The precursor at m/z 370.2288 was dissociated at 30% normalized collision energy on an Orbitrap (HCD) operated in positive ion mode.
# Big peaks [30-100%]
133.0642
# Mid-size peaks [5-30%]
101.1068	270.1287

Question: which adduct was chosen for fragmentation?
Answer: [M+H]+
Question: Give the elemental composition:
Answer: C22H28FN3O
Question: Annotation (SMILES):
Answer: c1(F)ccc(C(CNC(=O)c2ccc(C)c(C)c2)N2CCN(C)CC2)cc1
